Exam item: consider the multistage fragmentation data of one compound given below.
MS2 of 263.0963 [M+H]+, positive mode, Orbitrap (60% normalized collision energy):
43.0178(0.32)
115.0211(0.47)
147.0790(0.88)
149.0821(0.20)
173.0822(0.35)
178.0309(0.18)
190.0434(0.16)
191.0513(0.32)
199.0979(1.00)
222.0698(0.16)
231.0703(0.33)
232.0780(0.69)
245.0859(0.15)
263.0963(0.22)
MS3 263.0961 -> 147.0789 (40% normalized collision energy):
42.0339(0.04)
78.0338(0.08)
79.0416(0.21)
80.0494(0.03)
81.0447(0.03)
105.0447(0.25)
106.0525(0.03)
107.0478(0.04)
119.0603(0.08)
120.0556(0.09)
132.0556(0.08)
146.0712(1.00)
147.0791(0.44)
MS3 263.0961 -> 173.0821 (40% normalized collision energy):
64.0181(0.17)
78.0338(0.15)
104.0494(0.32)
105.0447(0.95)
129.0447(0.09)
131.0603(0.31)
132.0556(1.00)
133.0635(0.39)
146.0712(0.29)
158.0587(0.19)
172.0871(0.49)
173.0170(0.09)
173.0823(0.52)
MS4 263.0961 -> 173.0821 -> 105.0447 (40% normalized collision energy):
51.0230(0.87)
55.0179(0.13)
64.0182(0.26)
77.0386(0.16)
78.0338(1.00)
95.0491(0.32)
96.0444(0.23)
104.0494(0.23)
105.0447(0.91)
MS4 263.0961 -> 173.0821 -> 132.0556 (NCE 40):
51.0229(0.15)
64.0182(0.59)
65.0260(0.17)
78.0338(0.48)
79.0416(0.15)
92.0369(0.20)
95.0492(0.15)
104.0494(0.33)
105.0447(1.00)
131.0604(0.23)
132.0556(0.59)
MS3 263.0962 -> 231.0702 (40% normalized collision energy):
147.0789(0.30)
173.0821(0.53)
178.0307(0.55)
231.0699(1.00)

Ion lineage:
C12H15N4OS+ -(CH4O)-> C11H11N4S+
Formula: C12H14N4OS
Class: Pyrimidines and pyrimidine derivatives
Name: Thiochrome
Smiles: CC1=C(CCO)SC2=Nc3nc(C)ncc3CN21
